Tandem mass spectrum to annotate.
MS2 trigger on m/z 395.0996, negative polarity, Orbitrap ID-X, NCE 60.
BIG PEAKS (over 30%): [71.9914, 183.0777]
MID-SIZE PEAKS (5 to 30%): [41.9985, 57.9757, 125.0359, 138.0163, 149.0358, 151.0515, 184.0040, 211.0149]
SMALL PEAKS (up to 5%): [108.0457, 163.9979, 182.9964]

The [M-H]- assignment implies a neutral mass of 395.0996 + 1.0073 = 396.1069 Da.
Of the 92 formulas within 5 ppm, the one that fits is C17H18F2N4O3S (+0.3 ppm, RDBE 10).
Explaining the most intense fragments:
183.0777 C8H11N2O3-, loss of C9H6F2N2S
151.0515 C7H7N2O2-, loss of C10H10F2N2OS
149.0358 C7H5N2O2-, loss of C10H12F2N2OS
125.0359 C5H5N2O2-, loss of C12H12F2N2OS
108.0457 C6H6NO-, loss of C11H11F2N3O2S
41.9985 CNO-, loss of C16H17F2N3O2S; cyanate
Observed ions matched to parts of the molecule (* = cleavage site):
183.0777 *C(=O)CN1CC(OC)CC1C(N)=O
151.0515 *C(=O)CN1CC(*)CC1C(N)=O
125.0359 *OC1CC(C(N)=O)N(*)C1
So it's COC1CC(C(N)=O)N(CC(=O)Nc2nc(-c3ccc(F)c(F)c3)cs2)C1, which fits C17H18F2N4O3S.
